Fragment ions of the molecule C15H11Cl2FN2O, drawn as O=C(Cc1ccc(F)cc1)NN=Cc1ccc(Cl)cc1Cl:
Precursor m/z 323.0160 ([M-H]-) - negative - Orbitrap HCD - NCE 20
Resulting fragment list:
Peak m/z | 135.0244 | 151.0061 | 158.9766 | 186.9826 | 323.0152
Int. | 17 | 16 | 12 | 14 | 100
label | - | C7H4ClN2- | - | - | C15H10Cl2FN2O-
